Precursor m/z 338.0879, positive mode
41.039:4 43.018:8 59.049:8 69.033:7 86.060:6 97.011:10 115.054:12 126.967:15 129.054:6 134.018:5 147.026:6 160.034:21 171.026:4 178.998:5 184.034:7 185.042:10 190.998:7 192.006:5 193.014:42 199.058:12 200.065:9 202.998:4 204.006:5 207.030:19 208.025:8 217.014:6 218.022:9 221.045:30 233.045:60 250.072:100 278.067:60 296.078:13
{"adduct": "[M+H]+", "neutral_mass": "337.0806", "candidate_formulas": "C16H19NO3S2 (0.0 ppm), C9H21Cl2N3O6 (-0.3 ppm), C13H15ClF3N3O2 (+0.4 ppm), C12H16FNO9 (-0.8 ppm), C10H12N9O3P (+1.6 ppm); 41 CHNOPSFCl formulas within 5 ppm", "formula": "C16H19NO3S2", "fragments": "296.078 C14H18NO2S2+; 278.067 C14H16NOS2+; 250.072 C13H16NS2+; 208.025 C10H10NS2+; 193.014 C10H9S2+; 97.011 C5H5S+; 59.049 C3H7O+; 43.018 C2H3O+", "neutral_losses": "C2H2O (ketene) to 296.078; C2H4O2 (acetic acid) to 278.067", "smiles": "CC(=O)OC(C)(C)C(=O)NCCc1ccc(-c2cccs2)s1", "instrument": "Orbitrap ID-X, MSn scans merged into one pseudo-MS2", "collision_energy": "merged NCE 15/20/40/60"}
